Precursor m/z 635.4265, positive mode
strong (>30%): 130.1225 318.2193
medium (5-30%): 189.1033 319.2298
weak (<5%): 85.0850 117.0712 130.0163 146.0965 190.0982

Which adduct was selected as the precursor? [2M+H]+. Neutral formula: C18H27N3O2. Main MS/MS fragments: 318.2193 C18H28N3O2+, 189.1033 C11H13N2O+, 130.1225 C7H16NO+. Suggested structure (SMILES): CCOC1CCN(C(=O)NCC2Cc3ccccc3CN2)CC1. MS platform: Bruker timsTOF Pro 2. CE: 40 eV. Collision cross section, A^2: 258.7.
